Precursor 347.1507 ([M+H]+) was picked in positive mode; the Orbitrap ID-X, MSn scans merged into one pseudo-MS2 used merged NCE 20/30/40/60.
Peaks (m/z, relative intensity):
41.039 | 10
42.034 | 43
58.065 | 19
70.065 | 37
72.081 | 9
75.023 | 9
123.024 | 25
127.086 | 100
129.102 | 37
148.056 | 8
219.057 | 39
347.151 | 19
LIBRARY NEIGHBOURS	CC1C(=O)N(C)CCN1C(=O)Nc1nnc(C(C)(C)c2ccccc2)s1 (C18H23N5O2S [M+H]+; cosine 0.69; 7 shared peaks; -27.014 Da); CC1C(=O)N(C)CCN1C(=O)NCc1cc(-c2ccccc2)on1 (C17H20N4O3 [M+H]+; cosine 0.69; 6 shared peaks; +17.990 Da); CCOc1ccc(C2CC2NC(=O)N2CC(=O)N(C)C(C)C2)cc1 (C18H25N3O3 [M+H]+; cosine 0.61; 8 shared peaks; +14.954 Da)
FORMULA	C17H19FN4O3
SMILES	Cc1c(NC(=O)N2CC(=O)N(C)C(C)C2)noc1-c1ccccc1F
